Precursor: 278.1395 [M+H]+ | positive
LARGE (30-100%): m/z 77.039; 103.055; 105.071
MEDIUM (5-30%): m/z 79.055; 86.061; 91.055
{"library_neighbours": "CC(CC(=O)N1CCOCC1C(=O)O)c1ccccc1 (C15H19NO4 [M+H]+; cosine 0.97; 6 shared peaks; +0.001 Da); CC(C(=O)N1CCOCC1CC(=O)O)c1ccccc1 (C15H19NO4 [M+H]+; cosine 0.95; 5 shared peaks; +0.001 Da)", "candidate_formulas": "C12H20FNO5 (-1.2 ppm), C15H19NO4 (+2.9 ppm), C13H21F2NOS (+3.7 ppm), C10H20ClN5O2 (+6.0 ppm), C12H23NO4S (-9.2 ppm); 16 CHNOPSFCl formulas within 10 ppm", "formula": "C15H19NO4", "diagnostic_ions": "91.055 = benzyl/tropylium, 77.039 = phenyl", "smiles": "CC(CC(=O)N1CCOC(C(=O)O)C1)c1ccccc1", "instrument": "Bruker timsTOF Pro 2", "collision_energy": "60 eV", "ccs": "160.8"}
